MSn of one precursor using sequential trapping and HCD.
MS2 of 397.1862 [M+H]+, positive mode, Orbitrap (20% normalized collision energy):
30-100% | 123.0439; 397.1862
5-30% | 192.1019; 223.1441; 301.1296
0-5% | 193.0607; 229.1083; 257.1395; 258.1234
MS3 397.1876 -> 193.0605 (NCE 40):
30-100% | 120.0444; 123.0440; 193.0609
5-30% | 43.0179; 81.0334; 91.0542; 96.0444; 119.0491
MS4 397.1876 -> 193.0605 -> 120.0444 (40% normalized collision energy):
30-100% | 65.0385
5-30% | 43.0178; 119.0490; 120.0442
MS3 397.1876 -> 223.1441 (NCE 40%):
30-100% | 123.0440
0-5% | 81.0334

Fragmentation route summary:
C21H25N4O4+ -(C9H6N2O2)-> C12H19N2O2+
Question: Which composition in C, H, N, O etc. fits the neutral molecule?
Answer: C21H24N4O4
Question: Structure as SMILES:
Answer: c1(C)oc(C)cc1C(=O)N1CCC(N(C)C(=O)c2cc(-c3ccc(C)o3)n[nH]2)C1
